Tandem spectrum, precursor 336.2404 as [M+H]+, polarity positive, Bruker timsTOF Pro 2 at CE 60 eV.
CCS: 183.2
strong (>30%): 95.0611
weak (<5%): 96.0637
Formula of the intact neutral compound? C17H29N5O2. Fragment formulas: 95.0611 C5H7N2+. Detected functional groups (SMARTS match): methoxy; tertiary amine; urea; pyrazole. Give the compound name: N-(3-methoxycyclopentyl)-4-[(1-methyl-1H-pyrazol-4-yl)methyl]-1,4-diazepane-1-carboxamide. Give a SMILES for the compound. COC1CCC(NC(=O)N2CCCN(Cc3cnn(C)c3)CC2)C1.
